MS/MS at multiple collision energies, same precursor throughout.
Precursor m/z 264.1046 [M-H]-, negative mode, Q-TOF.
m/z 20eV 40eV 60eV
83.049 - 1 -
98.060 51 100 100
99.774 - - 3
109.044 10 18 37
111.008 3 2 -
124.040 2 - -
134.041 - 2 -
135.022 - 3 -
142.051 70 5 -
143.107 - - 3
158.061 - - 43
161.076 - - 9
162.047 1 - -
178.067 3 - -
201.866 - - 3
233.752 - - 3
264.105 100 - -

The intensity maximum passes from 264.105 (C14H15FNO3-) at low energy to 98.060 (C5H8NO-) at high energy.
Question: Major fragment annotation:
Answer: 158.061 C10H8NO-, 142.051 C6H8NO3-, 109.044 C7H6F-, 98.060 C5H8NO-
Question: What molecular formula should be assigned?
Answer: C14H16FNO3
Question: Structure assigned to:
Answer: 2-{[2-(4-fluorophenyl)ethyl](methyl)carbamoyl}cyclopropane-1-carboxylic acid
Question: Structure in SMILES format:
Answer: OC(=O)C1CC1C(=O)N(C)CCc1ccc(F)cc1
